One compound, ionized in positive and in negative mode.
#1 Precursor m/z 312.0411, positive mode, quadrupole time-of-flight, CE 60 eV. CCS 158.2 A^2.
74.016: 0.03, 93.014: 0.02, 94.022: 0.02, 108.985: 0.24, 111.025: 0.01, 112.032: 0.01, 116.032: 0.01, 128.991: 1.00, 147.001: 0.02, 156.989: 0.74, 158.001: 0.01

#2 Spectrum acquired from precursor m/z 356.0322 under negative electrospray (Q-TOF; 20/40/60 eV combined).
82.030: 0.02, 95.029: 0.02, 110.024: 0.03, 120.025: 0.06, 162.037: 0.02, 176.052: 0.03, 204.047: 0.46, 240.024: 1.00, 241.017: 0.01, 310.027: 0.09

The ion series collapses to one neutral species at 311.0338 from 312.0411 as [M+H]+; 311.0340 from 356.0322 as [M+HCOO]-.
1. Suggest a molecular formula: C12H10ClF4NO2
2. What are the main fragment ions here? from the [M+H]+ precursor, 108.985 C6H2Cl+
3. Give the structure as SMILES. O=C(c1ccc(F)cc1Cl)N1CCC(O)(C(F)(F)F)C1
